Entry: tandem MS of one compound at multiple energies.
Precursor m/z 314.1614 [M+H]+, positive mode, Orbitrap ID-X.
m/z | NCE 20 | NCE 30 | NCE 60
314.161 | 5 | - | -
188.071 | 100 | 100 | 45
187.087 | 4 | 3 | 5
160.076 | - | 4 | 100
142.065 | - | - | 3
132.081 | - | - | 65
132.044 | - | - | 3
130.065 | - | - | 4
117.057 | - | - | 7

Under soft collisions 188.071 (C11H10NO2+) leads; under hard collisions 160.076 (C10H10NO+) leads.
What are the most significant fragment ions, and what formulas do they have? 188.071 C11H10NO2+; 160.076 C10H10NO+; 132.081 C9H10N+. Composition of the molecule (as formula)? C16H19N5O2. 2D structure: CC(NC(=O)c1ccccc1N1CCCC1=O)c1nncn1C.
